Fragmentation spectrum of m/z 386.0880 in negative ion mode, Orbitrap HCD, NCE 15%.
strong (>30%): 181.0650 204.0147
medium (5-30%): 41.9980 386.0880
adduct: [M-H]-
formula: C20H21NO3S2
fragments: 204.0147 C7H10NO2S2-, 181.0650 C13H9O-, 41.9980 CNO-
rdbe: 11
groups: amide; alcohol; thioether; benzene ring
smiles: O=C(NCC1(O)CSCCSC1)C1c2ccccc2Oc2ccccc21
